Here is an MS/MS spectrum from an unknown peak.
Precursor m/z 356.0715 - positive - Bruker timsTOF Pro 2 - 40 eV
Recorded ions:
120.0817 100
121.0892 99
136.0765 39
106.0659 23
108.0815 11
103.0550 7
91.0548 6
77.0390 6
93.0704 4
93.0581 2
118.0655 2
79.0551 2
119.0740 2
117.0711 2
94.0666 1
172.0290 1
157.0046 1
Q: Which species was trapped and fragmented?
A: [M+H]+
Q: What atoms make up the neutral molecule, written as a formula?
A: C16H18ClNO4S
Q: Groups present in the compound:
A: methoxy, aniline nitrogen, sulfonamide, benzene ring, aryl chloride
Q: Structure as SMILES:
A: COc1cc(S(=O)(=O)Nc2cccc(C)c2C)c(OC)cc1Cl
